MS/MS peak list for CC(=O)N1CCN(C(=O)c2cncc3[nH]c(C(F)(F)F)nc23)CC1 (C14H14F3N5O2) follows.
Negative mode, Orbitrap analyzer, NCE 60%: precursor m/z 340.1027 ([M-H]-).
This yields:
strong (>30%): 160.0122 184.0124 [C7HF3N3-] 185.0201 186.0278 [C7H3F3N3-] 199.0357 298.0918 [C12H11F3N5O-]
medium (5-30%): 211.0231 [C8H2F3N4-] 255.0494 [C10H6F3N4O-]
